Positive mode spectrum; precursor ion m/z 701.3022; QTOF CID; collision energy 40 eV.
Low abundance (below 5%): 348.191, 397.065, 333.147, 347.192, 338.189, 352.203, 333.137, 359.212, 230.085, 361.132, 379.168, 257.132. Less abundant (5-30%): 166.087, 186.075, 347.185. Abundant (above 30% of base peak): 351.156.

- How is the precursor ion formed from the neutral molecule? [2M+H]+
- What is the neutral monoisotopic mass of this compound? 350.1478
- what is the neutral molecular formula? C17H22N2O6
- Which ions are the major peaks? 351.156 C17H23N2O6+; 186.075 C8H12NO4+; 166.087 C9H12NO2+
- Key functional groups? carboxylic acid, amide, lactam, methoxy, benzene ring
- What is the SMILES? c1c(OC)cc(OC)cc1N1CC(C(=O)N(C)CCC(=O)O)CC1=O
